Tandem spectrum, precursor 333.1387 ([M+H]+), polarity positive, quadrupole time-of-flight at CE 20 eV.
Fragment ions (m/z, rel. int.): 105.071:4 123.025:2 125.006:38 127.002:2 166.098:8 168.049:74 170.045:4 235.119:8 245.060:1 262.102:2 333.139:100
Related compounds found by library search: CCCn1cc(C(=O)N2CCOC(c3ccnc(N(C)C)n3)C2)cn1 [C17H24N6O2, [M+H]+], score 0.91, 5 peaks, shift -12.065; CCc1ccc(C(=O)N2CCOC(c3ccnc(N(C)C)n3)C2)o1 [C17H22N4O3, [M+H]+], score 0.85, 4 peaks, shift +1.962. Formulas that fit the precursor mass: C16H20N4O2S (+2.2 ppm), C13H18F2N4O4 (+5.5 ppm), C10H23Cl2FN6O (+6.0 ppm), C16H17FN4O3 (+8.9 ppm); 65 CHNOPSFCl formulas within 10 ppm. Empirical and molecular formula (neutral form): C16H20N4O2S. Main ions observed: 235.119 C11H15N4O2+; 168.049 C8H10NOS+; 166.098 C8H12N3O+; 125.006 C6H5OS+. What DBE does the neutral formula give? 9. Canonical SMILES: Cc1ccc(C(=O)N2CCOC(c3ccnc(N(C)C)n3)C2)s1.
